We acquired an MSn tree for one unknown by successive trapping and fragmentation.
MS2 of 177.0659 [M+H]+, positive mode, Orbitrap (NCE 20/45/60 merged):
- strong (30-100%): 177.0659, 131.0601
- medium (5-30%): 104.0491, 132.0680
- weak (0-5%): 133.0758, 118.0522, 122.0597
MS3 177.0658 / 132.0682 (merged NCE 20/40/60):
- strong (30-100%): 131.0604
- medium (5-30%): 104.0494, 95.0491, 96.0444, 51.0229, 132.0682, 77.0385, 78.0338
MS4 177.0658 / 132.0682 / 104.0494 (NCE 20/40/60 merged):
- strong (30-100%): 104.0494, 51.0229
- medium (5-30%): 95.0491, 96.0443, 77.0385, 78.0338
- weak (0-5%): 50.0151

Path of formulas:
C9H9N2O2+, minus CHO2 gives C8H8N2+, minus CH2N gives C7H6N+
formula: C9H8N2O2
smiles: O=C(O)Cc1c[nH]c2ncccc12
